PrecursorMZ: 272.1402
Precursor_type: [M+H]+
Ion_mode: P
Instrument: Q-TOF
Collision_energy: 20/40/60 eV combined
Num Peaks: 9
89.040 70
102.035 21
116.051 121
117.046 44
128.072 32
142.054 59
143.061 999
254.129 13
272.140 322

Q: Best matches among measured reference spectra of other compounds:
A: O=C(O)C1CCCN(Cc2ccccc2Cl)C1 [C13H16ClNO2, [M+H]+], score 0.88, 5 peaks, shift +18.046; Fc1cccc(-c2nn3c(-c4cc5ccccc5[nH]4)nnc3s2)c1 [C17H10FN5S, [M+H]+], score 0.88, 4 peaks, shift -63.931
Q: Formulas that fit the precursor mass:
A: C15H17N3O2 (+3.1 ppm), C14H22ClNO2 (-3.6 ppm), C12H21ClF3N (+5.4 ppm), C7H21N5O4S (+5.5 ppm), C10H23FNO4P (-7.2 ppm); 18 CHNOPSFCl formulas within 10 ppm
Q: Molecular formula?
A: C15H17N3O2
Q: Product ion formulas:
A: 143.061 C9H7N2+, 142.054 C9H6N2+, 128.072 C6H10NO2+
Q: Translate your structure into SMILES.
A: O=C(O)C1CCCN(Cc2ccc3nccnc3c2)C1
